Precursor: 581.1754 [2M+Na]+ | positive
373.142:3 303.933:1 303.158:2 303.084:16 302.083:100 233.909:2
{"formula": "C14H17NO3S", "precursor_ion": "C28H34N2NaO6S2+", "instrument": "Bruker timsTOF Pro 2", "collision_energy": "20/40/60 eV combined", "ccs": "293.1"}
